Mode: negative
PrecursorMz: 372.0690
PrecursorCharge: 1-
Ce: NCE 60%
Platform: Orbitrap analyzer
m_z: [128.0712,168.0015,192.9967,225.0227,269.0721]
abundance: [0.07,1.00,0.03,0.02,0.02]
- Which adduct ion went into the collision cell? [M+Cl]-
- What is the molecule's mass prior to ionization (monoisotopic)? 337.0993
- Based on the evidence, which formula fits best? C16H17ClFN3O2
- IHD? 9
- Candidate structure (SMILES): CNC(=O)C1CCCCN1C(=O)c1[nH]c2ccc(F)cc2c1Cl
